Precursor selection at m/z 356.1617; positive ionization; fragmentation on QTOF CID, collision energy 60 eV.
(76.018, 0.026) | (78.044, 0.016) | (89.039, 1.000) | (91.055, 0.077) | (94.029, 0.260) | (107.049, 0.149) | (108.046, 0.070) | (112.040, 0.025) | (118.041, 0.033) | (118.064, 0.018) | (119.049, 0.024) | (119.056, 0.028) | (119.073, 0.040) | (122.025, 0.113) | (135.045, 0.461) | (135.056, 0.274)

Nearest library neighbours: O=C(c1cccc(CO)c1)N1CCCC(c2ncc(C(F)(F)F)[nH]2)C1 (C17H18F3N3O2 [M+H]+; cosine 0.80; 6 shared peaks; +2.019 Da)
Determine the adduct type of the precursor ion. [M+H]+
What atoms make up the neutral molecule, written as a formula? C19H21N3O4
Key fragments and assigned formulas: 135.056 C7H7N2O+, 135.045 C8H7O2+, 122.025 C6H4NO2+, 108.046 C6H6NO+, 107.049 C7H7O+, 94.029 C5H4NO+, 91.055 C7H7+, 89.039 C7H5+
Any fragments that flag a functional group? 91.055 = benzyl/tropylium
What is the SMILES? N(C)C(=O)c1cc(OC2CCN(C(=O)c3cccc(CO)c3)C2)ccn1
